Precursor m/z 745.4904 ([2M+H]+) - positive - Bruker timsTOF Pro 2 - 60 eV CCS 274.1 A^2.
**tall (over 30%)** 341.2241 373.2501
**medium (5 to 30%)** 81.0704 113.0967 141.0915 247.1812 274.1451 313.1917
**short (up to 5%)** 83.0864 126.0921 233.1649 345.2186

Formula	C22H32N2O3
Smiles	COCCC1(C(=O)Nc2ccc(C(=O)N3CCCC(C)C3)cc2C)CCC1
